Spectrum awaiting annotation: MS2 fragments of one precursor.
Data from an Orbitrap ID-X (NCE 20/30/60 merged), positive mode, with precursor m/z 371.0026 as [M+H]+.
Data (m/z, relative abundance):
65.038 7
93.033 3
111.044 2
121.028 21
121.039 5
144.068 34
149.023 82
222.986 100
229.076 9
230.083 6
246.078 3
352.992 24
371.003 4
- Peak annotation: 352.992 C17H10BrN2O2+, 222.986 C9H8BrN2+, 149.023 C8H5O3+, 144.068 C9H8N2+, 121.028 C7H5O2+
- What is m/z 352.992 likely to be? C17H10BrN2O2+
- Chemical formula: C17H11BrN2O3
- Unsaturation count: 13
- Please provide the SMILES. O=C(O)c1ccccc1C(=O)Nc1ccc(Br)c2cccnc12
